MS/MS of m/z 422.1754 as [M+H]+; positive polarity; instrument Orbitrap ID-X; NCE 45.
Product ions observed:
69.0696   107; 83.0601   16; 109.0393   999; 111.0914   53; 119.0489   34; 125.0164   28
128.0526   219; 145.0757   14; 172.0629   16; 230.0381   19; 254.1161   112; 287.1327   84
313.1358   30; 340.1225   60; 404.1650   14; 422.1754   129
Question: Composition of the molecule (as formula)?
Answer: C21H23N7OS
Question: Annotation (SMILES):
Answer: Cc1cccc(-c2nc3sc(N4CCCCC4)nn3c2NC(=O)c2ccnn2C)c1
